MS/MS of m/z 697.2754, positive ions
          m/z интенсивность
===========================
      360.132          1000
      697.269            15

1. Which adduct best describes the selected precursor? [2M+Na]+
2. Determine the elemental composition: C19H19N3O3
3. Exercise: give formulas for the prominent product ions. 360.132 C19H19N3NaO3+
4. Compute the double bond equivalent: 12
5. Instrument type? Bruker timsTOF Pro 2
6. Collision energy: 20 eV
7. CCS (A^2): 237.5
